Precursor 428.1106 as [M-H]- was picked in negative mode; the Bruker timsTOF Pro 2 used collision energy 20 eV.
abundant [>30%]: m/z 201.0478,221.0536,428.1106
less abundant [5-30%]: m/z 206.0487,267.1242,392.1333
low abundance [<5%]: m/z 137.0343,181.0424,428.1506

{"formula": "C18H19ClF3N5O2", "groups": "amide; lactam; pyridine; pyrazole; trifluoromethyl; aryl chloride", "smiles": "Cc1cc(C)n(-c2ccc(Cl)c(C(=O)NC3CCCN(CC(F)(F)F)C3=O)n2)n1"}
